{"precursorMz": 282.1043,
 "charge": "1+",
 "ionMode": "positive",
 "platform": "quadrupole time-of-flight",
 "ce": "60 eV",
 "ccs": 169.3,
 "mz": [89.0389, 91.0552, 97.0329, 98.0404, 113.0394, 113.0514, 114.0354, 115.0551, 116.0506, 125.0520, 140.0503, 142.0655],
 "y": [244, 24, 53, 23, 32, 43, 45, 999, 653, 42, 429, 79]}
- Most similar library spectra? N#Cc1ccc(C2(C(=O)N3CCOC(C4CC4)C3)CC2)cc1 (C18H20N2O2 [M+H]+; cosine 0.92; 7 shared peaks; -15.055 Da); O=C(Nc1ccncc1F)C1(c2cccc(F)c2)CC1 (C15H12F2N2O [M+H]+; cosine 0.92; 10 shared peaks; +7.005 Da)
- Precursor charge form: [M+H]+
- Proposed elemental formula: C16H12FN3O
- Ion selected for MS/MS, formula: C16H13FN3O+
- Note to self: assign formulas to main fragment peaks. 142.0655 C10H8N+; 125.0520 C6H6FN2+; 113.0514 C5H6FN2+; 97.0329 C5H4FN+
- Annotated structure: N#Cc1ccc(C2(C(=O)Nc3ccncc3F)CC2)cc1
